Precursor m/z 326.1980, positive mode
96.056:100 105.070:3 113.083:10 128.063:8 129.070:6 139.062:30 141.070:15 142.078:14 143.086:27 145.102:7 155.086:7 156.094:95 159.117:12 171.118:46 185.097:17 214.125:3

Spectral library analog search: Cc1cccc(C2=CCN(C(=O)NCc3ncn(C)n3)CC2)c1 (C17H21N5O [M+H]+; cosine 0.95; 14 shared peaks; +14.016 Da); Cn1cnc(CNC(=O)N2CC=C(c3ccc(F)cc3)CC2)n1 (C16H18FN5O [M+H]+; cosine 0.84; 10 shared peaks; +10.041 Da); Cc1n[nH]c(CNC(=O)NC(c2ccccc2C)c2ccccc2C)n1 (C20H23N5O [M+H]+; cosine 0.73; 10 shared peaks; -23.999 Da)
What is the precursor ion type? [M+H]+
Formulas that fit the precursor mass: C18H23N5O (+1.4 ppm), C17H27NO5 (+5.5 ppm), C12H28ClN5O3 (+8.2 ppm); 22 CHNOPSFCl formulas within 10 ppm
Formula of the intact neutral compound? C18H23N5O
Compound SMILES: Cc1cc(C)cc(C2=CCN(C(=O)NCc3ncn(C)n3)CC2)c1
Instrument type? Bruker timsTOF Pro 2
Energy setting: 40 eV
Collision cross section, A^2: 190.8
